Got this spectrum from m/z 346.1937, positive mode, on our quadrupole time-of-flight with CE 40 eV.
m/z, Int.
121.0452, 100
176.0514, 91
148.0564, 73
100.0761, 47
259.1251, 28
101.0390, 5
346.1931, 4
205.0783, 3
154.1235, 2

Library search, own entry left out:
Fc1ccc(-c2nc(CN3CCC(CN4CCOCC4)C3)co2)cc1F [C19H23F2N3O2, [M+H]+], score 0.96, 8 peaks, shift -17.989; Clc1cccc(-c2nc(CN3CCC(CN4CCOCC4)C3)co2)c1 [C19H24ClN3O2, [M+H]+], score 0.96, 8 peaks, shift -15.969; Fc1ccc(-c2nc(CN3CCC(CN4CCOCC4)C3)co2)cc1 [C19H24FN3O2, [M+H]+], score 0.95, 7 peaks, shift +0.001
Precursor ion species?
[M+H]+
Enter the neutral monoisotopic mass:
345.1853
Formula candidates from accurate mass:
C20H28NO2P (+1.9 ppm), C9H25F2N9OS (-1.9 ppm), C19H24FN3O2 (+3.4 ppm), C16H28ClF4N (+5.2 ppm); 38 CHNOPSFCl formulas within 10 ppm
Give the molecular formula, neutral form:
C19H24FN3O2
What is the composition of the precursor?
C19H25FN3O2+
Major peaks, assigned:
176.0514 C10H7FNO+, 148.0564 C9H7FN+, 100.0761 C5H10NO+
Inferred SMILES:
Fc1cccc(-c2nc(CN3CCC(CN4CCOCC4)C3)co2)c1
